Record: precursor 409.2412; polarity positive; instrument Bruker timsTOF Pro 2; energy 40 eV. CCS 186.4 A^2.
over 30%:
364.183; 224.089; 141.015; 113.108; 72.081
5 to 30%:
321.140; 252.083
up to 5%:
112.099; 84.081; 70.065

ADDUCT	[M+H]+
FORMULA	C21H30F2N4O2
SMILES	CN(C)CCN1CCN(C(=O)C2CCN(C(=O)c3ccc(F)cc3F)CC2)CC1
